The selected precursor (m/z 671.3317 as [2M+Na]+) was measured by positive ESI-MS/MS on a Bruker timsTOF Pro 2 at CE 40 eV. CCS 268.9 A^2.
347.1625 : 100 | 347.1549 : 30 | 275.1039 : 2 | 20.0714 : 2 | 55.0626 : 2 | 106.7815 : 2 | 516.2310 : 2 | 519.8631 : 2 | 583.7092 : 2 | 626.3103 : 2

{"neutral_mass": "324.1699", "formula": "C17H20N6O", "smiles": "CC(C)(C)n1nc(C(=O)Nc2ccnc3ccnn23)cc1C1CC1"}
